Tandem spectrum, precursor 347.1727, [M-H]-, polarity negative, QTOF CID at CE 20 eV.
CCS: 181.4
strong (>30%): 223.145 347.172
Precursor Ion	C17H23N4O4-
Formula	C17H24N4O4
Groups	carboxylic acid, amide, lactam, pyrazole
Smiles	CC1CCC(N2CC(C(=O)Nc3ccn(CC(=O)O)n3)CC2=O)CC1
